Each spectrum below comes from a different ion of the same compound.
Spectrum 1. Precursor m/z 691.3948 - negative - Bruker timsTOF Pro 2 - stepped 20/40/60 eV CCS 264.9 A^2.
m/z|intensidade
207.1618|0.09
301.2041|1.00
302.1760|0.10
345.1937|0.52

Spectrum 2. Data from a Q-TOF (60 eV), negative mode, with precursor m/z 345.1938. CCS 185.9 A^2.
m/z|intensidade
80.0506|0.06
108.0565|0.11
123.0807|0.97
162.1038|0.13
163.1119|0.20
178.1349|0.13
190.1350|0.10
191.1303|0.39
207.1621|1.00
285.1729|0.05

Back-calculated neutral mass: 346.2010 from 691.3948 as [2M-H]-, 346.2011 from 345.1938 as [M-H]-.
Q: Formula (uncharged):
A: C18H26N4O3
Q: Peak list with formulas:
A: from the [2M-H]- precursor, 345.1937 C18H25N4O3-; 301.2041 C17H25N4O-; 207.1618 C11H19N4-
Q: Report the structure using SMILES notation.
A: CC(C)c1nc(CC2CCN(C(=O)C3(C(=O)O)CC=CC3)CC2)n[nH]1
